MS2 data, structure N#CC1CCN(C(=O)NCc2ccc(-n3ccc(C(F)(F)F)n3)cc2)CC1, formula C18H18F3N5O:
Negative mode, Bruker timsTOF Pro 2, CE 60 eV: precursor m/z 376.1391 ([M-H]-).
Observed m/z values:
[107.058,4]
[107.061,15] C6H7N2-
[135.018,100] C4H2F3N2-
[168.054,10]
[211.049,65] C10H6F3N2-
CCS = 196.1
